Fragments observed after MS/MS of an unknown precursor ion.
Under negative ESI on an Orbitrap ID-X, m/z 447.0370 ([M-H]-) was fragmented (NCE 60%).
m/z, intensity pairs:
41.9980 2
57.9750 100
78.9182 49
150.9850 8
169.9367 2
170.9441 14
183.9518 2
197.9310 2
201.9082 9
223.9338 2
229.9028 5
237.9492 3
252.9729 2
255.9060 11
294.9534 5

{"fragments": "294.9534 C11H8BrN2OS-, 255.9060 C8H3BrNO2S-, 237.9492 C9H5BrNO2-, 170.9441 C6H4BrO-, 78.9182 Br-, 57.9750 CNS-", "diagnostic_ions": "78.9182 = bromide", "formula": "C20H21BrN2O3S", "name": "3-bromo-N-(4-morpholinylcarbothioyl)-4-(2-phenylethoxy)benzamide", "smiles": "O=C(NC(=S)N1CCOCC1)c1ccc(OCCc2ccccc2)c(Br)c1"}
